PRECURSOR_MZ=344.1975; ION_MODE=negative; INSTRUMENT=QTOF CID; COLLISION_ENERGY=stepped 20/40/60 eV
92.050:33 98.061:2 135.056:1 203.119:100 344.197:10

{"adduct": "[M-H]-", "formula": "C19H27N3O3", "precursor_ion": "C19H26N3O3-", "fragments": "203.119 C12H15N2O-, 92.050 C6H6N-", "smiles": "CCNC(=O)CCCC(=O)Nc1ccc(C(=O)NC2CCCC2)cc1"}
